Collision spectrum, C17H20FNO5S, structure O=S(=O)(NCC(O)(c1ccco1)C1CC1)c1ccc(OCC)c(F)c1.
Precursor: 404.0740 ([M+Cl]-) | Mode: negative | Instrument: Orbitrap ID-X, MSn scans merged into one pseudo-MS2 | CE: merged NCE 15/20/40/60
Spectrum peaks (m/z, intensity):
[110.0174, 44]
[111.0253, 50] = C6H4FO-
[125.0283, 44]
[126.0123, 10]
[139.0565, 10] = C8H8FO-
[173.9792, 14]
[188.9901, 20] = C6H4FNO3S-
[201.9979, 13] = C7H5FNO3S-
[203.0182, 100] = C8H8FO3S-
[218.0291, 55] = C8H9FNO3S-
[300.0708, 16] = C13H15FNO4S-
[368.0970, 83] = C17H19FNO5S-
